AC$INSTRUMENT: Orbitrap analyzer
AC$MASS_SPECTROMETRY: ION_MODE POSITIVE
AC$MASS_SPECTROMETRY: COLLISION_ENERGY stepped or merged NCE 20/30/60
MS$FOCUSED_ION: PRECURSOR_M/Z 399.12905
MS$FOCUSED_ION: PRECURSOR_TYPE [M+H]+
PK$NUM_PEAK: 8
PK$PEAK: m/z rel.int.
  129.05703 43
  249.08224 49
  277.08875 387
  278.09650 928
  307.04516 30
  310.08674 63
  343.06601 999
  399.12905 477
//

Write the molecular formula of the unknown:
C20H19FN4O2S
Which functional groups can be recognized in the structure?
aniline nitrogen; benzene ring; pyridine; pyrazole; aryl fluoride
Predicted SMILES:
CC(C)(C)S(=O)(=O)c1ccc2nccc(Nc3n[nH]c4ccc(F)cc34)c2c1
